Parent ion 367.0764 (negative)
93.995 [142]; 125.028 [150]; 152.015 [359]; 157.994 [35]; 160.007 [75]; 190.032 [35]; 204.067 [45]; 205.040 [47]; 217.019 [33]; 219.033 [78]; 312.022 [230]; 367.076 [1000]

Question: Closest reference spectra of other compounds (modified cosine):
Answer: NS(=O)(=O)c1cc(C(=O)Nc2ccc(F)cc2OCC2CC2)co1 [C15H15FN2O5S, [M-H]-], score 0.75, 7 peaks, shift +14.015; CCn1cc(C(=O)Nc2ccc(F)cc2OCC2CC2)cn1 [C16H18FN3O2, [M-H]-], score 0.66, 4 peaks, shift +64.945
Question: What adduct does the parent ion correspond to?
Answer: [M-H]-
Question: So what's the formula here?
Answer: C16H17FN2O5S
Question: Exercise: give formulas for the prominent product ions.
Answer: 312.022 C12H9FN2O5S-, 190.032 C10H5FNO2-, 160.007 C5H6NO3S-, 152.015 C7H3FNO2-
Question: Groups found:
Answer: amide, sulfonamide, benzene ring, furan, aryl fluoride
Question: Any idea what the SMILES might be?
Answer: O(CC1CC1)c1ccc(F)cc1NC(=O)c1coc(S(=O)(=O)NC)c1
Question: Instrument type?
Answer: Bruker timsTOF Pro 2
Question: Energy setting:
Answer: 20/40/60 eV combined
Question: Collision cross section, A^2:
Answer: 189.5
